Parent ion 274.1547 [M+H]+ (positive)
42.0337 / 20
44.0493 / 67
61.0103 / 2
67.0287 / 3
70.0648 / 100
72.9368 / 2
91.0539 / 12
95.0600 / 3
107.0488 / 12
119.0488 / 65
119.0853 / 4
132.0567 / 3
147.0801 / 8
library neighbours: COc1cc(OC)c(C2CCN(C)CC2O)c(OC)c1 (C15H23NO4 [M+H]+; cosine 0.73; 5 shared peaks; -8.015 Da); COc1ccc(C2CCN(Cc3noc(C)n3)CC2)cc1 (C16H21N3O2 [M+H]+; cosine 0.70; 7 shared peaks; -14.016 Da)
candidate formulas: C15H19N3O2 (-1.1 ppm), C12H23ClF3N (+1.1 ppm), C10H22F3N3S (-4.5 ppm), C8H16FN9O (+4.5 ppm); 8 CHNOPSFCl formulas within 5 ppm
formula: C15H19N3O2
fragments: 119.0488 C8H7O+, 70.0648 C4H8N+, 44.0493 C2H6N+
diagnostic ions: 91.0539 = benzyl/tropylium
smiles: Cc1nc(CN2CCC(c3ccc(O)cc3)CC2)no1
instrument: Orbitrap ID-X
collision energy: NCE 60%
